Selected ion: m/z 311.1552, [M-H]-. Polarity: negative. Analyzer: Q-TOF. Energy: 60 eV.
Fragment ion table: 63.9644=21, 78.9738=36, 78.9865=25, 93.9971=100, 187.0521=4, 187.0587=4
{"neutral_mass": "312.1620", "precursor_ion": "C14H23N4O2S-", "fragments": "93.9971 CH4NO2S-; 78.9865 CH3O2S-; 78.9738 HNO2S-; 63.9644 O2S-", "formula": "C14H24N4O2S", "rdbe": "5", "groups": "tertiary amine; sulfonamide; piperidine; pyrazole", "smiles": "C1CCC(CNS(C)(=O)=O)C(c2ccnn2C)N1C1CC1"}
